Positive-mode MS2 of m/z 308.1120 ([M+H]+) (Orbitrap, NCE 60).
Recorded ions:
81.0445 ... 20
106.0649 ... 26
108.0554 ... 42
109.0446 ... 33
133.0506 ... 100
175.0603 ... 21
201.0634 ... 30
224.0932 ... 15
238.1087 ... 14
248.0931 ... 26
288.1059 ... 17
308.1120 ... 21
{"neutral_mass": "307.1045", "precursor_ion": "C14H13F3N5+", "fragments": "288.1059 C14H12F2N5+; 248.0931 C14H10N5+; 238.1087 C13H12N5+; 224.0932 C12H10N5+; 175.0603 C8H8F3N+; 133.0506 C6H5N4+; 106.0649 C7H8N+", "formula": "C14H12F3N5", "groups": "aniline nitrogen; benzene ring; pyrazole; pyrimidine; trifluoromethyl", "smiles": "Cn1ncc2c(Nc3cccc(CC(F)(F)F)c3)ncnc21"}
